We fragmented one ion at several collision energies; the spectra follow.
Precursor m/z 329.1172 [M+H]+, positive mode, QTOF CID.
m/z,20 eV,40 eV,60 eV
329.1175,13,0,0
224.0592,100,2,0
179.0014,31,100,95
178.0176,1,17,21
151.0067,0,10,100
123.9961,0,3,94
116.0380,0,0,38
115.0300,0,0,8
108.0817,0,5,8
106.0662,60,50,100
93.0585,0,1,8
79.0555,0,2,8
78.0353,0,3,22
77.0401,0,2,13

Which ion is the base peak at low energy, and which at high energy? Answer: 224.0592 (C10H11ClN3O+) and 151.0067 (C7H4ClN2+), respectively.
Q: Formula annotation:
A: C17H17ClN4O
Q: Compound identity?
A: 5-chloro-N-ethyl-N-[1-(pyridin-3-yl)ethyl]pyrazolo[1,5-a]pyridine-2-carboxamide
Q: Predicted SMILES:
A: CCN(C(=O)c1cc2cc(Cl)ccn2n1)C(C)c1cccnc1
